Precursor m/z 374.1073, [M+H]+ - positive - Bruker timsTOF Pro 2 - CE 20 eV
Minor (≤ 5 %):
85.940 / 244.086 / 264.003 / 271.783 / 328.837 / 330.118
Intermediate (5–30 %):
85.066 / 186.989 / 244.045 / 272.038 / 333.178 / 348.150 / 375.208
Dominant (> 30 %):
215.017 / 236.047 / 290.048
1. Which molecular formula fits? C16H20FNO6S
2. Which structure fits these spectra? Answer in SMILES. CCS(=O)(=O)c1ccc(F)c(C(=O)N(CC(=O)O)C2CCOCC2)c1
